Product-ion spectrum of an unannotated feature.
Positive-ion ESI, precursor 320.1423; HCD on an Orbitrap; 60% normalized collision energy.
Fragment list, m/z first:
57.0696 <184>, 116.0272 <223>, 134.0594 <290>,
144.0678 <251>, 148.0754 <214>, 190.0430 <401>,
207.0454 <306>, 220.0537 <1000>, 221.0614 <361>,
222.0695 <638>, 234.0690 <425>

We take [M+H]+, so the intact neutral weighs 320.1423 - 1.0073 = 319.1350 Da.
Exam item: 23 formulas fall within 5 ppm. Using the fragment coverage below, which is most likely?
C14H23FNO4P +0.5 ppm, 87%
C16H21N3O2S -1.3 ppm, 100%
C13H19F2N3O4 +2.1 ppm, 89%
C9H18FN9OS +3.5 ppm, 91%
Result: C16H21N3O2S explains the most MS/MS signal at -1.3 ppm, RDBE 8.
Identify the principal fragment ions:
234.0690 C11H12N3OS+, loss of C5H10O
222.0695 C10H12N3OS+, loss of C6H10O
221.0614 C10H11N3OS+, loss of C6H11O
220.0537 C10H10N3OS+, loss of C6H12O
190.0430 C9H8N3S+, loss of C7H14O2
Assign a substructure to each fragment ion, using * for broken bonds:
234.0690 *CSc1nnc(-c2ccccc2OC)n1C
222.0695 *Sc1nnc(-c2ccccc2OC)n1C
221.0614 *Sc1nnc(-c2ccccc2OC)n1C
220.0537 *Sc1nnc(-c2ccccc2OC)n1C
We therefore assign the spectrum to COc1ccccc1-c1nnc(SCC(=O)C(C)(C)C)n1C, a compound of formula C16H21N3O2S.
